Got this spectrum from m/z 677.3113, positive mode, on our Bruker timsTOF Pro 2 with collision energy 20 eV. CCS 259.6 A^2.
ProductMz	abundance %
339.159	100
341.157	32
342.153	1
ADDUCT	[2M+H]+
FORMULA	C16H23ClN4O2
